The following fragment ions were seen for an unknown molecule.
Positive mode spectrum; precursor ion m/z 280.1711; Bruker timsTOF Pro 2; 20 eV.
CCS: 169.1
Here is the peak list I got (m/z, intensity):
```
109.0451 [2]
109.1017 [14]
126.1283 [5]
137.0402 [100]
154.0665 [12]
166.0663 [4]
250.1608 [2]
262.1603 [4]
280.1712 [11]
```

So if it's [M+H]+, the molecule itself is 280.1711 - 1.0073 = 279.1638 Da.
Accurate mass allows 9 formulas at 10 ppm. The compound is C16H22FNO2 (+1.3 ppm, 6 rings plus double bonds).
Fragment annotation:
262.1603 C16H21FNO+, loss of water (H2O)
154.0665 C8H9FNO+, loss of C8H14O
137.0402 C8H6FO+, loss of C8H17NO
126.1283 C8H16N+, loss of C8H7FO2
109.1017 C8H13+, loss of C8H10FNO2
Interpreted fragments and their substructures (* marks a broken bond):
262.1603 *CCC(CCNC(=O)c1cc(F)ccc1C)CC(*)C
154.0665 *NC(=O)c1cc(F)ccc1C
137.0402 *C(=O)c1cc(F)ccc1C
The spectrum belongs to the C16H22FNO2 compound Cc1ccc(F)cc1C(=O)NCCC1CCOC(C)C1.
